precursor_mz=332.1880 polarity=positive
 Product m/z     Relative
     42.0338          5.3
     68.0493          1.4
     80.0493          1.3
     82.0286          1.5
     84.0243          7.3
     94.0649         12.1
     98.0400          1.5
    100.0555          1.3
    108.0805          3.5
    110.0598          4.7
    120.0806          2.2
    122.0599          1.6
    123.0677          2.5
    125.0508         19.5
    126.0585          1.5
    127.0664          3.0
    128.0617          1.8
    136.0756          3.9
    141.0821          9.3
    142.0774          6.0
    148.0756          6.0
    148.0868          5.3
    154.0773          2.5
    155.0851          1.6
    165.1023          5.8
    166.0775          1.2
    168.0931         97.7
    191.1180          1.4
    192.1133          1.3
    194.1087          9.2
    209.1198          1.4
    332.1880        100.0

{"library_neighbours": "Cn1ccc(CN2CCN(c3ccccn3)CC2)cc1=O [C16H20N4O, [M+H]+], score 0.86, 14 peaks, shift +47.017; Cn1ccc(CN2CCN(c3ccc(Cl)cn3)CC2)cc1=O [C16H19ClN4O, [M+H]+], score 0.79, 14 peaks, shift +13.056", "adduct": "[M+H]+", "candidate_formulas": "C17H22FN5O (-0.3 ppm), C9H26FN7O3S (+1.6 ppm), C16H29NO4S (-3.0 ppm), C16H26FNO5 (+3.7 ppm), C14H28F3NO2S (+4.3 ppm); 12 CHNOPSFCl formulas within 5 ppm", "formula": "C17H22FN5O", "fragments": "194.1087 C10H13FN3+; 168.0931 C8H11FN3+; 165.1023 C9H13N2O+; 148.0756 C9H10NO+; 142.0774 C6H9FN3+; 125.0508 C6H6FN2+; 94.0649 C6H8N+; 42.0338 C2H4N+", "smiles": "Cc1nc(C)c(F)c(N2CCN(Cc3ccn(C)c(=O)c3)CC2)n1", "instrument": "Orbitrap ID-X, MSn scans merged into one pseudo-MS2", "collision_energy": "merged NCE 20/40/45/60"}
